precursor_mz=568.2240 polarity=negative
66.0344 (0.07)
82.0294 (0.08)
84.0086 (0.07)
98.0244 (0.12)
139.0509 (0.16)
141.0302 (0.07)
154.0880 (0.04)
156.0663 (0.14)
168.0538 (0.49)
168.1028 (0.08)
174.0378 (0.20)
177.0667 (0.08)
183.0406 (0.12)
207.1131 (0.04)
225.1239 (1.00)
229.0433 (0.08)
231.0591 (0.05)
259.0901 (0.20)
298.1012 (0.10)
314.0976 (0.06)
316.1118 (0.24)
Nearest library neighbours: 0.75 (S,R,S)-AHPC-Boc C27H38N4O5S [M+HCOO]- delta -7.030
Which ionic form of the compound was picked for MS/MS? [M+HCOO]-
Candidate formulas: C19H41Cl2FN5O4P (+0.1 ppm), C27H33N5O4S (+0.9 ppm), C23H39Cl2F4NO3 (+2.8 ppm), C18H38N9O3PS2 (-3.6 ppm), C20H36ClFN7O4P (+3.6 ppm); 148 CHNOPSFCl formulas within 5 ppm
Best-fit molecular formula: C27H33N5O4S
What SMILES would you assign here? Cc1ncsc1-c1ccc(CNC(=O)C2CC(O)CN2C(=O)C(NC(=O)C2(C#N)CC2)C(C)(C)C)cc1
Instrument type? Orbitrap ID-X
Collision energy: 60% (normalized)
